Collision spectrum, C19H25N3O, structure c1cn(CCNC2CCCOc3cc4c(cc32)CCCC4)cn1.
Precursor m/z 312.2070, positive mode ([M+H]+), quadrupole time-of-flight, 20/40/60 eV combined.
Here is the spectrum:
91.0544 4; 112.0874 4; 117.0701 3; 129.0699 2; 131.0493 3; 131.0858 10; 141.0705 3; 144.0574 3; 145.0647 4; 145.1016 10; 159.0809 22; 161.0950 2; 173.0964 5; 173.1329 4; 201.1280 100; 312.2077 19
